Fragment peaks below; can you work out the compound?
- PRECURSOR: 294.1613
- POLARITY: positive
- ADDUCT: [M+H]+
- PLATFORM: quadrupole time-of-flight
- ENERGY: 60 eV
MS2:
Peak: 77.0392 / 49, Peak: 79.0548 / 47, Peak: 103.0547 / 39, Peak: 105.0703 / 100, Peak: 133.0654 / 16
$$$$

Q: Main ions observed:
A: 133.0654 C9H9O+, 105.0703 C8H9+, 103.0547 C8H7+, 77.0392 C6H5+
Q: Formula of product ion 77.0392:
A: C6H5+
Q: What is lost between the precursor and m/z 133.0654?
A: C9H11N3
Q: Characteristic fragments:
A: 77.0392 = phenyl
Q: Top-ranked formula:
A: C18H19N3O
Q: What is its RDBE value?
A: 11
Q: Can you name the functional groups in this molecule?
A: amide; nitrile; benzene ring; pyridine
Q: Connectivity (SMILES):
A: Cc1ccc(C(=O)N(CCC#N)Cc2ccccn2)c(C)c1
